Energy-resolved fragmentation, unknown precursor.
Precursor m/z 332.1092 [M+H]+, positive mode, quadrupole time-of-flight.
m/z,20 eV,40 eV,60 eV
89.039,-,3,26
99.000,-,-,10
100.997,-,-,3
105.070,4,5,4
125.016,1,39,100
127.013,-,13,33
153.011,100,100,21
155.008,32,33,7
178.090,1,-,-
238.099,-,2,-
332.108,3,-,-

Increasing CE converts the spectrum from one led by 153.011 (C8H6ClO+) to one led by 125.016 (C7H6Cl+).
{"formula": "C15H22ClNO3S", "smiles": "CCN(C(=O)c1ccc(Cl)cc1C)C(C)CS(=O)(=O)CC"}
